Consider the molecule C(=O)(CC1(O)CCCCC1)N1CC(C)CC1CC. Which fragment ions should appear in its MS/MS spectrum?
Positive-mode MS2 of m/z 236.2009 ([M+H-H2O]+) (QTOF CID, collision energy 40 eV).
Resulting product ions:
strong (>30%): 97.101 [C7H13+] 112.112 [C7H14N+] 140.107 [C8H14NO+]
medium (5-30%): 67.054 [C5H7+] 69.070 [C5H9+] 79.054 [C6H7+] 81.070 [C6H9+] 83.049 [C5H7O+] 83.086 [C6H11+] 84.081 [C5H10N+] 95.086 [C7H11+] 114.128 [C7H16N+]
weak (<5%): 70.029 [C3H4NO+] 70.065 [C4H8N+] 84.044 [C4H6NO+] 98.060 [C5H8NO+] 98.097 [C6H12N+] 105.071 [C8H9+] 123.081 [C8H11O+]
